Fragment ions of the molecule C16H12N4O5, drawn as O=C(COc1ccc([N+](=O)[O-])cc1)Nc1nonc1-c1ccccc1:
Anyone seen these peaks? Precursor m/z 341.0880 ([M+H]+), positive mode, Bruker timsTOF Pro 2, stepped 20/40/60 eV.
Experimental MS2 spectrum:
peak_mz: 77.0387 103.0545 120.0448 123.0317 131.0608 140.0346 152.0350 173.0716
abundance: 1000 276 689 176 526 372 481 185
ann: [C6H5+] - [C7H6NO+] - - [C6H6NO3+] [C7H6NO3+] -
